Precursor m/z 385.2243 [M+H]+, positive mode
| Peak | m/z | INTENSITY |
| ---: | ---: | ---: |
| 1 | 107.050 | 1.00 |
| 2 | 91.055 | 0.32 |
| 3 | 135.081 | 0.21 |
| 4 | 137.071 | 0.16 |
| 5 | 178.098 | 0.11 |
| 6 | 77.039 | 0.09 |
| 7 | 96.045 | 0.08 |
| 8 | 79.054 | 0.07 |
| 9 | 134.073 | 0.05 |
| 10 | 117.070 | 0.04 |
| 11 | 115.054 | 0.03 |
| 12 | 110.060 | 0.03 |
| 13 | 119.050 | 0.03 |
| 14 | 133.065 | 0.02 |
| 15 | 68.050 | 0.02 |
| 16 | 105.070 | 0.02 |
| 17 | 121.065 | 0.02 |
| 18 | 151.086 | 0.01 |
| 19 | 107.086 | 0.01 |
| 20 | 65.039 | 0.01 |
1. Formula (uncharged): C21H28N4O3
2. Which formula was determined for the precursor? C21H29N4O3+
3. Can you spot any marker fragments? 91.055 = benzyl/tropylium; 77.039 = phenyl
4. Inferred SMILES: CCOc1ccccc1C(CC)NC(=O)CN1CCc2ncnc(OC)c2C1
5. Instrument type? Bruker timsTOF Pro 2
6. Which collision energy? 60 eV
7. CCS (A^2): 201.6
